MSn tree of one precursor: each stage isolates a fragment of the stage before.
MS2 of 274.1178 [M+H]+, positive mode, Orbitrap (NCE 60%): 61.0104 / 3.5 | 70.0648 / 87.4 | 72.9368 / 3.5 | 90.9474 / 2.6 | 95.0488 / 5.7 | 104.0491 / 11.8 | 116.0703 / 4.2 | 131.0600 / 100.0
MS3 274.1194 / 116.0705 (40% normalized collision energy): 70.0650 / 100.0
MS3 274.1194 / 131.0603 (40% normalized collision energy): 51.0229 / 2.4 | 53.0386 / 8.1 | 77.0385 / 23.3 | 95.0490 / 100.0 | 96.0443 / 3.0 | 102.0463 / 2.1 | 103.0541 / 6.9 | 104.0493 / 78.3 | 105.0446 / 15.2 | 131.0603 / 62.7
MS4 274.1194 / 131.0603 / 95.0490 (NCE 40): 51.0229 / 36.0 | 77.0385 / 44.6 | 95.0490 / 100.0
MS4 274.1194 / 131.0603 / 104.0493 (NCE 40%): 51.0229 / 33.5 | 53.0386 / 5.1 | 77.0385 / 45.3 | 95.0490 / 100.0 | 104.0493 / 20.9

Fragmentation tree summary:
C14H16N3O3+, minus C9H6N2O gives C5H10NO2+
C14H16N3O3+, minus C6H9NO3 gives C8H7N2+, minus CHN gives C7H6N+
Q: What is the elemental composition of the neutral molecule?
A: C14H15N3O3
Q: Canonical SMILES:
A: O=C(O)C1CCCN1C(=O)Cc1[nH]nc2ccccc12
